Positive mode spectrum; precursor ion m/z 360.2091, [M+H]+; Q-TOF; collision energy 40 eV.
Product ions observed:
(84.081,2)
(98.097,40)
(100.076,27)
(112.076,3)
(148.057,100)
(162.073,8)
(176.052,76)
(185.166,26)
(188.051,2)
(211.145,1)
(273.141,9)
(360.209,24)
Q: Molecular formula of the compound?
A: C20H26FN3O2
Q: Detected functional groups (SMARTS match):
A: amide; tertiary amine; benzene ring; indole; piperidine; morpholine; aryl fluoride
Q: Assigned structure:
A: O=C(Cc1c[nH]c2cc(F)ccc12)N1CCCC(CN2CCOCC2)C1
